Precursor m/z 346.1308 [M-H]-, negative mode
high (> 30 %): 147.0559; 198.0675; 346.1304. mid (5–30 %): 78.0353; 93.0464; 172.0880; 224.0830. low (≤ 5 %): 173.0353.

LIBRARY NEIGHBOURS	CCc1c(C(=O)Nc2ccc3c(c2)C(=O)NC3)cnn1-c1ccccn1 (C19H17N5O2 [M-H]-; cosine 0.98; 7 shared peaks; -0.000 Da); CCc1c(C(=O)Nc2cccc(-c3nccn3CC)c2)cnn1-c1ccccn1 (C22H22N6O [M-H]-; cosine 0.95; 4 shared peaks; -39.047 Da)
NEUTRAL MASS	347.1382
FORMULA	C19H17N5O2
SMILES	CCc1c(C(=O)Nc2ccc3nc(C)oc3c2)cnn1-c1ccccn1
INSTRUMENT	Bruker timsTOF Pro 2
COLLISION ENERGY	20 eV
CCS	191.1
